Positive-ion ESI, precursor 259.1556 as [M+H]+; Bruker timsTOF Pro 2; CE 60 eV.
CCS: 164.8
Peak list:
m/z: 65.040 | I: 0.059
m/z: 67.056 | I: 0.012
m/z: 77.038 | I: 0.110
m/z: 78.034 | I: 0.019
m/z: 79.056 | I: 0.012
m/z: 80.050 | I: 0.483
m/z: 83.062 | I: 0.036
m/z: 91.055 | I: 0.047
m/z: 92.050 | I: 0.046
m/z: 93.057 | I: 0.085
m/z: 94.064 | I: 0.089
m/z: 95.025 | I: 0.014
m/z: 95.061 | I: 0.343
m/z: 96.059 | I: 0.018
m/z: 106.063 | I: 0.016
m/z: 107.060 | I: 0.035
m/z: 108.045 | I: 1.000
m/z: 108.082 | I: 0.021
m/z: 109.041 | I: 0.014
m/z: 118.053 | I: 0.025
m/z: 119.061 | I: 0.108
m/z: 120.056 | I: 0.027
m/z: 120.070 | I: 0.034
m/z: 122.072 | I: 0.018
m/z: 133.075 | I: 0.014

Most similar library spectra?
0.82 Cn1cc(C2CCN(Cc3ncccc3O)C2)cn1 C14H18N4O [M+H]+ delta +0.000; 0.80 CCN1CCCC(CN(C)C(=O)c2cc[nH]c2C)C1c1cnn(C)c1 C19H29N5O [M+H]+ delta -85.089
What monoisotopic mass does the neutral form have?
258.1481
Formula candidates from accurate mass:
C6H20ClFN8 (-0.1 ppm), C14H18N4O (+1.0 ppm), C11H19FN4O2 (-3.4 ppm), C13H23ClN2O (-6.1 ppm), C8H20F2N4O3 (-7.8 ppm); 10 CHNOPSFCl formulas within 10 ppm
Q: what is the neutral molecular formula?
C14H18N4O
Peak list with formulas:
119.061 C7H7N2+; 108.045 C6H6NO+; 95.061 C5H7N2+; 94.064 C6H8N+; 93.057 C6H7N+; 92.050 C6H6N+; 80.050 C5H6N+; 65.040 C5H5+
Structure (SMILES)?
Cn1cc(C2CCCN2C(=O)c2cccn2C)cn1
